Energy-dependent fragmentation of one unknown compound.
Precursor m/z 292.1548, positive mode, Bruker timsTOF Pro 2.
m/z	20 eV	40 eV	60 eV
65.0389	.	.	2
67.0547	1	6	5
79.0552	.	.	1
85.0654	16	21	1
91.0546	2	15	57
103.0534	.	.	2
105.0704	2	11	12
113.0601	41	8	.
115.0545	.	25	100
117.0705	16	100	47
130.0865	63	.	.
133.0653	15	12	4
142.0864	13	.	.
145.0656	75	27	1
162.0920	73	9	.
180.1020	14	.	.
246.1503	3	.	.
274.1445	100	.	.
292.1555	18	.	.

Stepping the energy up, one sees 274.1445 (C16H20NO3+) lose its lead to 115.0545 (C9H7+).
1. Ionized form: [M+H]+
2. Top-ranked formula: C16H21NO4
3. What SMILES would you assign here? O=C(O)C(CNC(=O)C1CCCOC1)Cc1ccccc1
